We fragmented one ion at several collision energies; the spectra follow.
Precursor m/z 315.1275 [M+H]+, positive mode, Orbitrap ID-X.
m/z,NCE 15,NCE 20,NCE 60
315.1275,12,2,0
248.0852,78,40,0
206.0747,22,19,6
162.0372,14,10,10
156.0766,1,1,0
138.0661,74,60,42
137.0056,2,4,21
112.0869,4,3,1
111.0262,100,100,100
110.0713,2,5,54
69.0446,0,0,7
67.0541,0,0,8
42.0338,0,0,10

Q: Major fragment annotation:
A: 248.0852 C12H14N3OS+; 206.0747 C10H12N3S+; 162.0372 C9H8NS+; 138.0661 C6H8N3O+; 137.0056 C7H5OS+; 111.0262 C6H7S+; 110.0713 C5H8N3+; 42.0338 C2H4N+
Q: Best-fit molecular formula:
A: C16H18N4OS
Q: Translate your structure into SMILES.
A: Cc1n[nH]c(C)c1NC(=O)CC(c1ccsc1)n1cccc1
Q: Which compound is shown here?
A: EiM08-39301
